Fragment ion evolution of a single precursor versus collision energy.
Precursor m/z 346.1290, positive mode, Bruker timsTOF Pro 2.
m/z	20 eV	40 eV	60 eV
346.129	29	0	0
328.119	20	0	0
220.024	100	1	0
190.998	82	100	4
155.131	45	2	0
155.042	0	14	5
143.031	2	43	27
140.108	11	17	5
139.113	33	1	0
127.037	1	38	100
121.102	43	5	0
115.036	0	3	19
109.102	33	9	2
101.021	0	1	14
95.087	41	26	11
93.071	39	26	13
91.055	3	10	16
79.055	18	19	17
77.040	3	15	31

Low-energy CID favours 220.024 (C8H8F2NO2S+), whereas high-energy CID favours 127.037 (C7H5F2+).
- PRECURSOR_TYPE: [M+H]+
- Neutral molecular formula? C16H21F2NO3S
- Assigned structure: Cc1cc(S(=O)(=O)NCC2CCOC3(CCC3)C2)c(F)cc1F
